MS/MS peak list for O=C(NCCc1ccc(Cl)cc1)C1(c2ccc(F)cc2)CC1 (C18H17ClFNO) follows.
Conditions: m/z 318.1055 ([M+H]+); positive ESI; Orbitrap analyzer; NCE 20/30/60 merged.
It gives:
#M/Z  height  label
139.0306  999  C8H8Cl+
103.0538  978  C8H7+
318.1053  856  C18H18ClFNO+
135.0601  712  C9H8F+
290.1109  182  C17H18ClFN+
163.0552  142  C10H8FO+
115.0538  134  C9H7+
109.0444  88  C7H6F+
182.0366  86  C9H9ClNO+
95.0487  52  C6H7O+
133.0443  46  C9H6F+
137.0759  44  C9H10F+
104.0616  26  C8H8+
